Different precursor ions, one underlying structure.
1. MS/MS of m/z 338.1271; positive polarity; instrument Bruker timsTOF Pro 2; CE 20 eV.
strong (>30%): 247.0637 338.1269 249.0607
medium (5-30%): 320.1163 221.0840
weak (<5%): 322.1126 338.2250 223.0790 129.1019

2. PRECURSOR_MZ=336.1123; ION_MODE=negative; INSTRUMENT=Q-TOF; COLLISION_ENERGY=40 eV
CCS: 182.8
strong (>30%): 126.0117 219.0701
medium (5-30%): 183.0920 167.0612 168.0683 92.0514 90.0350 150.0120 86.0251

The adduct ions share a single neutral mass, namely 337.1198 from 338.1271 as [M+H]+, 337.1196 from 336.1123 as [M-H]-.
Formula: C16H20ClN3O3
Fragments: from the [M-H]- precursor, 219.0701 C12H12ClN2-, 183.0920 C12H11N2-, 167.0612 C11H7N2-, 92.0514 C6H6N-, 90.0350 C6H4N-
Smiles: CC(C)c1c(C(=O)NC(CO)CO)cnn1-c1ccccc1Cl
Name: 1-(2-chlorophenyl)-N-(1,3-dihydroxypropan-2-yl)-5-(propan-2-yl)-1H-pyrazole-4-carboxamide
